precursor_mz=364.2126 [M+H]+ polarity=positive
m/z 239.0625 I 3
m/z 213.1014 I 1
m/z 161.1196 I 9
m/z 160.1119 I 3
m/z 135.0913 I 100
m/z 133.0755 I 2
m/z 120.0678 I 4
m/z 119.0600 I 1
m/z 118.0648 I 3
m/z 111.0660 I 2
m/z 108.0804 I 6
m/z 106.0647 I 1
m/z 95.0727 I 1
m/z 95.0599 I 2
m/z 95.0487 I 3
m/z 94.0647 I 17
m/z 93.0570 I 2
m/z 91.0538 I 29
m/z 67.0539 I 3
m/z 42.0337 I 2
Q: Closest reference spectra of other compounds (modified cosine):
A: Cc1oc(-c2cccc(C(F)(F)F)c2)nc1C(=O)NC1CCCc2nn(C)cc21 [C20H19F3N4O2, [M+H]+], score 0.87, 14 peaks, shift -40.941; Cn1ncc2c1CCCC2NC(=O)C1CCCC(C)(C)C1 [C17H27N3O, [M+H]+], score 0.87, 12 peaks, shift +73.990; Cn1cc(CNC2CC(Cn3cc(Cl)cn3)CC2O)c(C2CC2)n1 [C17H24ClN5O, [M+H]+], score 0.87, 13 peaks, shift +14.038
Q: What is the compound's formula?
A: C21H25N5O
Q: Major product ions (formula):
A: 135.0913 C8H11N2+, 120.0678 C7H8N2+, 108.0804 C7H10N+, 94.0647 C6H8N+, 91.0538 C7H7+
Q: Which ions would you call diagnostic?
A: 91.0538 = benzyl/tropylium
Q: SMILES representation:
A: C1CCC(NC(=O)c2cnn(Cc3ccccc3)c2CC)c2cn(C)nc21
Q: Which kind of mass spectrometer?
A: Orbitrap ID-X
Q: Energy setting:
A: NCE 60%
